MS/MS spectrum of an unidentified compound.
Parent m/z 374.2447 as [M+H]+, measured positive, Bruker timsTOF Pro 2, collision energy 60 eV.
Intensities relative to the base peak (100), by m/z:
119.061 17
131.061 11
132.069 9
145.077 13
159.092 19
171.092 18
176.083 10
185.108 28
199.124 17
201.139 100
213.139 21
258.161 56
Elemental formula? C21H31N3O3. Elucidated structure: C(CO)C(C)(COC)NC(=O)Cn1c(C2CCCCC2)nc2ccccc21.
